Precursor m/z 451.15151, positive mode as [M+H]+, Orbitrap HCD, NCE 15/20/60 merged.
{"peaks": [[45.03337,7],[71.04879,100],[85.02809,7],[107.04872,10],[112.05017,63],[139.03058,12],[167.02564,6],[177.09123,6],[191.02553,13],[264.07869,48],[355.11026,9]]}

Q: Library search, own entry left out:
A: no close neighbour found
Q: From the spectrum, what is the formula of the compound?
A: C23H27ClO7
Q: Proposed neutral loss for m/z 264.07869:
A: C6H16ClO4
Q: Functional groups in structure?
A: alcohol; benzene ring; aryl chloride
Q: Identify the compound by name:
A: Empagliflozin
Q: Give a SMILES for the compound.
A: OCC1OC(c2ccc(Cl)c(Cc3ccc(OC4CCOC4)cc3)c2)C(O)C(O)C1O
